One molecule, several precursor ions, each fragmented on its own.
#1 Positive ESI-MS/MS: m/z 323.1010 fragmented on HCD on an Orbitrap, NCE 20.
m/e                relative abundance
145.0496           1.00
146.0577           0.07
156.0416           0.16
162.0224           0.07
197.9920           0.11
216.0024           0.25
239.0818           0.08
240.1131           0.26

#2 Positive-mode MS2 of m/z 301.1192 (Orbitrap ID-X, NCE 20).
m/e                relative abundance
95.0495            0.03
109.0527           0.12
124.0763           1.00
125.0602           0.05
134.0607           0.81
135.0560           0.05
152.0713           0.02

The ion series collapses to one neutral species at 300.1118 from 323.1010 as [M+Na]+, 300.1119 from 301.1192 as [M+H]+.
{"formula": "C16H16N2O4", "fragments": "from the [M+H]+ precursor, 135.0560 C7H7N2O+; 134.0607 C8H8NO+; 124.0763 C7H10NO+; 109.0527 C6H7NO+", "smiles": "O=C(Nc1ccccc1OC)ON=Cc1ccc(OC)cc1"}
